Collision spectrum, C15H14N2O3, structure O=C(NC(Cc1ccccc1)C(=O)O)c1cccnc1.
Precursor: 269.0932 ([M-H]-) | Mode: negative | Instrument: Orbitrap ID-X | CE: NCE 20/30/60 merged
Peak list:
MZ        abundance assignment
=============================
41.9979   304       CNO-
91.0545   199       C7H7-
93.0450   28        C5H5N2-
103.0293  22        C6H3N2-
121.0398  507       C6H5N2O-
133.0398  225       C7H5N2O-
134.0476  96        C7H6N2O-
147.0441  70        C9H7O2-
225.1018  1000      C14H13N2O-
269.0913  433       C15H13N2O3-
